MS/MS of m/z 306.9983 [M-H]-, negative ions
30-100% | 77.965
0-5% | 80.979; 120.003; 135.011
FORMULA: C10H13ClN2O3S2
SMILES: CN(CC1CC1)C(=O)c1cc(Cl)sc1S(N)(=O)=O
INSTRUMENT: Bruker timsTOF Pro 2
COLLISION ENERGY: 60 eV
CCS: 172.4
